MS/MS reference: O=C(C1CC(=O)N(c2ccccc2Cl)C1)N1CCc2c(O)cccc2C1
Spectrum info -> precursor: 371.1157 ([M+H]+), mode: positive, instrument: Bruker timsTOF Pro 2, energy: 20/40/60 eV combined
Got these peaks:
140.027 (100, C7H7ClN+), 232.098 (39, C13H14NO3+), 371.116 (26, C20H20ClN2O3+), 204.103 (15, C12H14NO2+), 150.092 (11, C9H12NO+), 77.040 (10, C6H5+), 105.071 (4, C8H9+), 133.066 (4, C9H9O+), 121.066 (3, C8H9O+), 104.050 (2, C7H6N+), 100.040 (2, C4H6NO2+)
